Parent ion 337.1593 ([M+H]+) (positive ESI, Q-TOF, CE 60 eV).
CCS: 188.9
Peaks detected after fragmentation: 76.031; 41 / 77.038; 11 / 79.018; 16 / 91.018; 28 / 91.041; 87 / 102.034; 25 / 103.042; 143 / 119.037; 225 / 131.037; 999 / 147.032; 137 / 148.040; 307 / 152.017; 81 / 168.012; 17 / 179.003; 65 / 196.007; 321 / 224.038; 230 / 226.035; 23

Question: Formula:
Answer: C17H24N2O3S
Question: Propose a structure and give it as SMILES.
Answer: CCS(=O)(=O)c1ccc2oc(CN3CC(C)(C)C3(C)C)nc2c1
Question: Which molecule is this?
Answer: 5-(ethanesulfonyl)-2-[(2,2,3,3-tetramethylazetidin-1-yl)methyl]-1,3-benzoxazole
